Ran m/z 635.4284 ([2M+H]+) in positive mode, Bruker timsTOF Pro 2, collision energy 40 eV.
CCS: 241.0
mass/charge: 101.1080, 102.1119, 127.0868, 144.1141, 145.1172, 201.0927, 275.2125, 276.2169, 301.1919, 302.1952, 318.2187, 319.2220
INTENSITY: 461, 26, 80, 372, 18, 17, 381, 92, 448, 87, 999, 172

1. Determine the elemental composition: C18H27N3O2
2. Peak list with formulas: 318.2187 C18H28N3O2+, 301.1919 C18H25N2O2+, 275.2125 C17H27N2O+, 144.1141 C6H14N3O+, 127.0868 C6H11N2O+, 101.1080 C5H13N2+
3. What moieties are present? amide, urea, benzene ring
4. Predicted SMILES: Cc1ccc(CCCCC(=O)N2CCCN(C(N)=O)CC2)cc1
5. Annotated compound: 4-[5-(4-methylphenyl)pentanoyl]-1,4-diazepane-1-carboxamide
